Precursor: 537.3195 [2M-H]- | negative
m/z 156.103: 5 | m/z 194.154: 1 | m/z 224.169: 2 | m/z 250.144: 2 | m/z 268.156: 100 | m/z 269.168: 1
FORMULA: C14H23NO4
FRAGMENTS: 268.156 C14H22NO4-; 156.103 C8H14NO2-
SMILES: O=C(O)CCC1CCCN(C(=O)C2CCCOC2)C1
INSTRUMENT: Bruker timsTOF Pro 2
COLLISION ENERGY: 40 eV
CCS: 227.3
